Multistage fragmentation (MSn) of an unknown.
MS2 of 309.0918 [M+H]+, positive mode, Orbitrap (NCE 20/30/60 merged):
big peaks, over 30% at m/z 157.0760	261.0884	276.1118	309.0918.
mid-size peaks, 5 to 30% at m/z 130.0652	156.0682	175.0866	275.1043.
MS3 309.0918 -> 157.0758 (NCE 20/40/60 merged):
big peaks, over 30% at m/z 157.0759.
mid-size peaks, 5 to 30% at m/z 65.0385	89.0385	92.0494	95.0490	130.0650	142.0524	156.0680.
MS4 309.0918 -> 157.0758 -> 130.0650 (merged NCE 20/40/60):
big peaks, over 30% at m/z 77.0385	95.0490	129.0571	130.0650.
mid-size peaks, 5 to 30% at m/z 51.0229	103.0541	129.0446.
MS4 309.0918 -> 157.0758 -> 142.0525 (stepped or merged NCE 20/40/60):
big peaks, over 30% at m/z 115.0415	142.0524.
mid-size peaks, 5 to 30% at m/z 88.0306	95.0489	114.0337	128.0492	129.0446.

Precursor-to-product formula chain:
C15H13N6S+ -(C5H4N4S)-> C10H9N2+ -(CHN)-> C9H8N+
C15H13N6S+ -(C5H4N4S)-> C10H9N2+ -(CH3)-> C9H6N2+
1. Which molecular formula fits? C15H12N6S
2. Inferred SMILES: Cc1nc2ccccc2nc1CSc1ncnc2nc[nH]c12
